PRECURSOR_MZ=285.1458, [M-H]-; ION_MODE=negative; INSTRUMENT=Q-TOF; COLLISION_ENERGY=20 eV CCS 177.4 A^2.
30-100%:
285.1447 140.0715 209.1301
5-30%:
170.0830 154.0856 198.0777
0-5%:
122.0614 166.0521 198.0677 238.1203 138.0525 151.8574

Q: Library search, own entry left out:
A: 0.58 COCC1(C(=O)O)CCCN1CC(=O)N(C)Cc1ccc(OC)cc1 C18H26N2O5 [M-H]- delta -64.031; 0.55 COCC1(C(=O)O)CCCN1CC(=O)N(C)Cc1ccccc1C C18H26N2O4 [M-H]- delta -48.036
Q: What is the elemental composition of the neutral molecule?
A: C13H22N2O5
Q: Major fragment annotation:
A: 209.1301 C11H17N2O2-; 170.0830 C8H12NO3-; 140.0715 C7H10NO2-
Q: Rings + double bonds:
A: 4
Q: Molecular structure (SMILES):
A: COCC1(C(=O)O)CCCN1CC(=O)N1CCOCC1
